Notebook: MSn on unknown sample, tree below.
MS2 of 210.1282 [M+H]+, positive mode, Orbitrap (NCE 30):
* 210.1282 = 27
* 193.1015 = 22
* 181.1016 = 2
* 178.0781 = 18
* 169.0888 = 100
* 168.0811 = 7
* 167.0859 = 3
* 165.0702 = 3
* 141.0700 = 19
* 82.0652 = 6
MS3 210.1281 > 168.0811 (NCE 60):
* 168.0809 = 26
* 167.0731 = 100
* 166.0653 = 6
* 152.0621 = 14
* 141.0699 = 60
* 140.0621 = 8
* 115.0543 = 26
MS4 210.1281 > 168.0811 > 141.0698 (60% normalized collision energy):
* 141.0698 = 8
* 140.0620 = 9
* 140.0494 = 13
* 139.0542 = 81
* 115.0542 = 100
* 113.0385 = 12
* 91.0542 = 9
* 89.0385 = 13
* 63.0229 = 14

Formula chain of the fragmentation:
C15H16N+ -(C3H6)-> C12H10N+ -(CHN)-> C11H9+
FORMULA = C15H15N
SMILES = c1ccc2cc(C34CNCC3C4)ccc2c1
NAME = Centanafadine
